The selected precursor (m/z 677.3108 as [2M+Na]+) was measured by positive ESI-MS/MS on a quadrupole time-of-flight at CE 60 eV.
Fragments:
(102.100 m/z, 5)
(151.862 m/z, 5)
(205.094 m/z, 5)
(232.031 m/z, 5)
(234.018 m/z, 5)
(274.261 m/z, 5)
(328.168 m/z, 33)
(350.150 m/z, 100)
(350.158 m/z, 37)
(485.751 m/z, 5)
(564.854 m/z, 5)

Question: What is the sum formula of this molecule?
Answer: C15H25N3O3S
Question: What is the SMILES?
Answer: CC1(C)CCOC1CS(=O)(=O)N1CCCC(c2ccn[nH]2)C1
